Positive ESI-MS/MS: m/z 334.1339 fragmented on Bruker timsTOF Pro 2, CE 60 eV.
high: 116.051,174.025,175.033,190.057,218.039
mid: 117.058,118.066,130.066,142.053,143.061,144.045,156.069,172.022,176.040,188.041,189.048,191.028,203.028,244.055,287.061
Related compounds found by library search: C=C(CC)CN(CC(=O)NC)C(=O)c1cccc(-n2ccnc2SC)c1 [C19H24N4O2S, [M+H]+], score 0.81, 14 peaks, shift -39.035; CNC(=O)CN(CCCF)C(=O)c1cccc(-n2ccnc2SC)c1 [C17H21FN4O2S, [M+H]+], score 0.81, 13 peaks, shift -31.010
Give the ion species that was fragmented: [M+H]+
Identify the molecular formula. C15H19N5O2S
Does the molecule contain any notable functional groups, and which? amide; urea; thioether; benzene ring; imidazole
Annotated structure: CNC(=O)NCCNC(=O)c1cccc(-n2ccnc2SC)c1
Title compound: N-{2-[(methylcarbamoyl)amino]ethyl}-3-[2-(methylsulfanyl)-1H-imidazol-1-yl]benzamide
